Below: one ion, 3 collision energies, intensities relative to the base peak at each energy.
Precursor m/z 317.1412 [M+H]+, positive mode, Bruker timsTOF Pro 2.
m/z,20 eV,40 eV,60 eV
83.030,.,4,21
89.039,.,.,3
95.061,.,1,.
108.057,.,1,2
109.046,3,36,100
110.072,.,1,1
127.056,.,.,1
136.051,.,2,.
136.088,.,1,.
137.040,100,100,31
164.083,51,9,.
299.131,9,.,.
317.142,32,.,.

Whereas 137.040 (C8H6FO+) is the most intense fragment under gentle conditions, 109.046 (C7H6F+) prevails under harsh ones.
fragments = 137.040 C8H6FO+, 109.046 C7H6F+
formula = C16H17FN4O2
smiles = Cc1cc(C(=O)NC2CCN(c3cnn(C)c3)C2=O)ccc1F
